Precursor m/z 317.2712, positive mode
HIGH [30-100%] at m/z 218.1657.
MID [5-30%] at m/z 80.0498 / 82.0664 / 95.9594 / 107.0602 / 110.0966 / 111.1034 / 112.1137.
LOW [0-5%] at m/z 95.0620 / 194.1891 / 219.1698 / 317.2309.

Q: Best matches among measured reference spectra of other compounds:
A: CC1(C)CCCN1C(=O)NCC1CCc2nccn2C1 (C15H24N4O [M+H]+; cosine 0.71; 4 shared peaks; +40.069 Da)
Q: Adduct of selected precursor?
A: [M+H]+
Q: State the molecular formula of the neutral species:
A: C19H32N4
Q: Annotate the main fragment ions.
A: 218.1657 C13H20N3+, 112.1137 C7H14N+, 107.0602 C6H7N2+
Q: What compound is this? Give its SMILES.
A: CC1CCCCN1CCC1CCN(Cc2ccnc(N)c2)CC1
Q: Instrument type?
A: Bruker timsTOF Pro 2
Q: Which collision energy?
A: 40 eV
Q: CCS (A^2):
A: 254.9
